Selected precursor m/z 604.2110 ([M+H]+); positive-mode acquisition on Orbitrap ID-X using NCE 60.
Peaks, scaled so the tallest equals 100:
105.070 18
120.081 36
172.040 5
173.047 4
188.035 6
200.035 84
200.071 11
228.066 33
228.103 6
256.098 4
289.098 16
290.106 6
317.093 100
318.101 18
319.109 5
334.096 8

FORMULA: C32H33N3O7S
SMILES: CCOc1c2c(c(OCC)c3ncccc13)CN(c1ccc(CS(=O)(=O)NC(=O)Cc3ccccc3OC)cc1C)C2=O
